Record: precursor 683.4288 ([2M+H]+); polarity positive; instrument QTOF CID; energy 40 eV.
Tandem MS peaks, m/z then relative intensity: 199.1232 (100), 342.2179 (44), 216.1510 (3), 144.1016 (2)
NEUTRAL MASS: 341.2103
PRECURSOR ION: C40H55N6O4+
FRAGMENTS: 342.2179 C20H28N3O2+; 199.1232 C13H15N2+
FORMULA: C20H27N3O2
RDBE: 9
GROUPS: amide, benzene ring, pyrazole
NAME: N-{1-[4-(3,5-dimethyl-1H-pyrazol-1-yl)phenyl]ethyl}-3-(oxolan-2-yl)propanamide
SMILES: C1COC(CCC(=O)NC(C)c2ccc(-n3nc(C)cc3C)cc2)C1
